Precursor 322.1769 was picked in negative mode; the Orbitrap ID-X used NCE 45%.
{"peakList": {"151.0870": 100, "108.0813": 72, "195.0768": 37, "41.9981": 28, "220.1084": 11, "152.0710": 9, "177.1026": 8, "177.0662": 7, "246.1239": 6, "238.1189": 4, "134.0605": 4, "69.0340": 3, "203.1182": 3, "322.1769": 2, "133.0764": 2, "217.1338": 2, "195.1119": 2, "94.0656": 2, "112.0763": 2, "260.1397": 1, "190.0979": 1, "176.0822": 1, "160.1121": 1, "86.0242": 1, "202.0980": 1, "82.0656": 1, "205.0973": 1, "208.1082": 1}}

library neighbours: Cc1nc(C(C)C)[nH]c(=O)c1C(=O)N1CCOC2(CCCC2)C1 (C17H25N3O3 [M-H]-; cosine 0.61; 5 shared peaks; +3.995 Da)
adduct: [M-H]-
candidate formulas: C16H25N3O4 (-1.0 ppm), C16H31ClFNS (-2.5 ppm), C9H25N9O2S (-3.1 ppm), C9H22FN9O3 (+3.8 ppm), C13H26FN3O5 (-4.6 ppm); 12 CHNOPSFCl formulas within 5 ppm
formula: C16H25N3O4
fragments: 151.0870 C8H11N2O-; 108.0813 C7H10N-; 41.9981 CNO-
smiles: N1(C(=O)c2[nH]c(C)c(C(N)=O)c2CC)CCOCC1CCOC
